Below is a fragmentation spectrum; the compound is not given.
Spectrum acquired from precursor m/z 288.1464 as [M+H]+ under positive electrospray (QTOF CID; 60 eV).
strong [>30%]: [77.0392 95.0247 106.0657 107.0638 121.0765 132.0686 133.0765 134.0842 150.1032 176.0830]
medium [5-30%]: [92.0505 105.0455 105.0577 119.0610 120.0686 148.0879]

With [M+H]+ as the ion type, we get M = 288.1464 - 1.0073 = 287.1391.
Neutral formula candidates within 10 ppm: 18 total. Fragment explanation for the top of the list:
C14H17N5O2 +3.1 ppm, 91%
C9H18ClN9 +6.1 ppm, 91%
C11H21N5O2S -8.6 ppm, 89%
The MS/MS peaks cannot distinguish C14H17N5O2 from C9H18ClN9. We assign C14H17N5O2 (+3.1 ppm error, RDBE 9).
Explained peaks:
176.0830 C9H10N3O+, loss of C5H8N2O
150.1032 C8H12N3+, loss of C6H6N2O2
134.0842 C8H10N2+, loss of C6H8N3O2
133.0765 C8H9N2+, loss of C6H9N3O2
132.0686 C8H8N2+, loss of C6H10N3O2
121.0765 C7H9N2+, loss of C7H9N3O2
119.0610 C7H7N2+, loss of C7H11N3O2
95.0247 C4H3N2O+, loss of C10H15N3O
77.0392 C6H5+, loss of C8H13N5O2
Annotation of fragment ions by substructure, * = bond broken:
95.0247 *C(=O)c1cc[nH]n1
Note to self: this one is O=C(NCc1ccc(N2CCOCC2)nc1)c1cc[nH]n1, C14H17N5O2.
